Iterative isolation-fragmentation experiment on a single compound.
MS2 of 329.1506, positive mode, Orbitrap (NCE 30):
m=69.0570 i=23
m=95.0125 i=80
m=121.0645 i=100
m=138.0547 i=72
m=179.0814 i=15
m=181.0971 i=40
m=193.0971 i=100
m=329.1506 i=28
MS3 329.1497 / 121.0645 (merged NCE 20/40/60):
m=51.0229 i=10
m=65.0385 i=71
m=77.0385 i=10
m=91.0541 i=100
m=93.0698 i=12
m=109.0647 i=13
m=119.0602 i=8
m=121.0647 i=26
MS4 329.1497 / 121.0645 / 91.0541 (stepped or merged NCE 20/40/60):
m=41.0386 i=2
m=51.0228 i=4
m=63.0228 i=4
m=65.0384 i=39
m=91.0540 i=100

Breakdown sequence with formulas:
C18H21N2O4+, minus C10H12N2O3 gives C8H9O+, minus CH2O gives C7H7+
1. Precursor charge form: [M+H]+
2. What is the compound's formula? C18H20N2O4
3. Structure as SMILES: Cc1ccccc1OCC(=O)N1CCN(C(=O)c2ccco2)CC1
